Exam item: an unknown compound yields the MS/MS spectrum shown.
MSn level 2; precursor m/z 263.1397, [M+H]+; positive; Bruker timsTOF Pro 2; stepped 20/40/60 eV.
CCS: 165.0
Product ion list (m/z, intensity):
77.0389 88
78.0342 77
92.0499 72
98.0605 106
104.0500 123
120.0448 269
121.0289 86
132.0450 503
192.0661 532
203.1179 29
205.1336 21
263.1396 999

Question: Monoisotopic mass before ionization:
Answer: 262.1317
Question: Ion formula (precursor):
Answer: C14H19N2O3+
Question: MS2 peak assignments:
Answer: 192.0661 C10H10NO3+, 132.0450 C8H6NO+, 120.0448 C7H6NO+, 104.0500 C7H6N+, 98.0605 C5H8NO+
Question: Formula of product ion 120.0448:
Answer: C7H6NO+
Question: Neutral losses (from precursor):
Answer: C4H9N (pyrrolidine) to 192.0661
Question: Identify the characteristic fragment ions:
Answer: 77.0389 = phenyl
Question: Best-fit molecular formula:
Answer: C14H18N2O3
Question: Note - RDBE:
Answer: 7
Question: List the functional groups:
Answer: amide; methoxy; benzene ring; pyrrolidine
Question: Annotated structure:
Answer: COCC(=O)Nc1ccc(C(=O)N2CCCC2)cc1
